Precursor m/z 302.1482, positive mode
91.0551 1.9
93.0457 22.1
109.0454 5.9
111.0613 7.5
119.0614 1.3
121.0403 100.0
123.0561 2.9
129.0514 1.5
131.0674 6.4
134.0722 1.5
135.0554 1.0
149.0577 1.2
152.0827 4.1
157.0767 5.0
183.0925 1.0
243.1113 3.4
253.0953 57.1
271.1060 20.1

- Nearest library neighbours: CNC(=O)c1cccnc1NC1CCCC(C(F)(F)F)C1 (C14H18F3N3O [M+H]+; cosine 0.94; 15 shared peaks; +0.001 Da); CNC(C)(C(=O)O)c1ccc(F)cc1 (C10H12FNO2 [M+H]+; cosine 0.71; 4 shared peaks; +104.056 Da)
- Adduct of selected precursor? [M+H]+
- Identify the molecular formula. C14H18F3N3O
- Major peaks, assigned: 271.1060 C13H14F3N2O+; 253.0953 C13H12F3N2+; 243.1113 C12H14F3N2+; 152.0827 C7H10N3O+; 131.0674 C7H9F2+; 121.0403 C6H5N2O+
- In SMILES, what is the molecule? CNC(=O)c1cccnc1NC1CCC(C(F)(F)F)CC1
- Instrument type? Bruker timsTOF Pro 2
- Energy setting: 40 eV
- Collision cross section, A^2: 167.4
